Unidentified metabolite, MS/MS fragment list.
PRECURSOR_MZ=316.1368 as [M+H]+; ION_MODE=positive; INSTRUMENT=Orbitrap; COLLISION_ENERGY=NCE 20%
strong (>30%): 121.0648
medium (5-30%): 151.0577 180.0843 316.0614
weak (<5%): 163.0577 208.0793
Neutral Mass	315.1293
Formula	C18H21NO2S
Smiles	COc1ccc(CNC(=O)C(C)Sc2ccc(C)cc2)cc1
